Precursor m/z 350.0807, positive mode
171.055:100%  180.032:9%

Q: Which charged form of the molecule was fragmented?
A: [M+H]+
Q: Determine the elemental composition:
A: C18H12ClN5O
Q: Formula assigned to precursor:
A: C18H13ClN5O+
Q: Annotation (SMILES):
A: c1nc(C(=O)Nc2cccc3ncccc23)nn1-c1ccc(Cl)cc1
Q: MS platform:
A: Orbitrap ID-X
Q: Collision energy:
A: NCE 60
